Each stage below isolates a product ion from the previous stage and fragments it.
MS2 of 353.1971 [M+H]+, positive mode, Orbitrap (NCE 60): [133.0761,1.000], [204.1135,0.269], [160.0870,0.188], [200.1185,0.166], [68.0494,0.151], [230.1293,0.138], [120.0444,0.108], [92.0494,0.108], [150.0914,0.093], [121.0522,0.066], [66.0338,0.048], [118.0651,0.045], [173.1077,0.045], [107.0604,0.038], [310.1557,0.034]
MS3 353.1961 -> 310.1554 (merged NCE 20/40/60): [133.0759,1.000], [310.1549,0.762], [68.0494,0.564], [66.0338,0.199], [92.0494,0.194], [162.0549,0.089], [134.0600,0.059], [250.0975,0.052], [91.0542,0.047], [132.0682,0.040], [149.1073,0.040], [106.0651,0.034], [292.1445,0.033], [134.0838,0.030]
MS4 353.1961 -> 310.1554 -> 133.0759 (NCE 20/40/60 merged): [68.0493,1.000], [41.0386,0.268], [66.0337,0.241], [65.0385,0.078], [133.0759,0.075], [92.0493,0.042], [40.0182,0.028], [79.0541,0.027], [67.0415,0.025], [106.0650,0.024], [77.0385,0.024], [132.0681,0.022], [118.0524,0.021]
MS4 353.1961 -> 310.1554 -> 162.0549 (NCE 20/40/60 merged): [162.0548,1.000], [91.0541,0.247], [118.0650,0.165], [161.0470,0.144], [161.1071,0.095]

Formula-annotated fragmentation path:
C20H25N4O2+ -(C2H5N)-> C18H20N3O2+ -(C10H11NO2)-> C8H9N2+
{"formula": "C20H24N4O2", "smiles": "COc1ccccc1N1CCN(C(=O)c2cc(C)nc(C3CC3)n2)CC1"}
